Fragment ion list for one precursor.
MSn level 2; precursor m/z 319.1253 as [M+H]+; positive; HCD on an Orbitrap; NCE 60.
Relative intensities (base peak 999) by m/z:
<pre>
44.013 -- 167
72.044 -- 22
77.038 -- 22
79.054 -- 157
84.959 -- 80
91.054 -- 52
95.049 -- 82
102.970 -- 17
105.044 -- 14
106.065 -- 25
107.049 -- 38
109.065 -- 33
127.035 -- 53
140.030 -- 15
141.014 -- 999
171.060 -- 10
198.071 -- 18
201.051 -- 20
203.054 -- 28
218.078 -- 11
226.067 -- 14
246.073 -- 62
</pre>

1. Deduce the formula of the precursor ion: C17H17F2N2O2+
2. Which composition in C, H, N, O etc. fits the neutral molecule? C17H16F2N2O2
3. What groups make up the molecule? amide, benzene ring, aryl fluoride
4. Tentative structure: CCNC(=O)c1ccc(C)c(NC(=O)c2cccc(F)c2F)c1
